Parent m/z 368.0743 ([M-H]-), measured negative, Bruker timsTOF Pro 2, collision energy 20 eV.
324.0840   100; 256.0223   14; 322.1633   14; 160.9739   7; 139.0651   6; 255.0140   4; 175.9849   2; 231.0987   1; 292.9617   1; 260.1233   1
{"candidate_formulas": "C15H19N3O4S2 (-0.3 ppm), C12H23ClF3NO2S2 (+1.3 ppm), C23H15NO2S (-2.1 ppm), C15H14ClF2N5O2 (+3.2 ppm), C20H17Cl2N3 (+4.4 ppm); 129 CHNOPSFCl formulas within 10 ppm", "formula": "C15H19N3O4S2", "smiles": "Cc1sc(C(=O)O)cc1S(=O)(=O)Nc1cc(C)n(C(C)C2CC2)n1"}
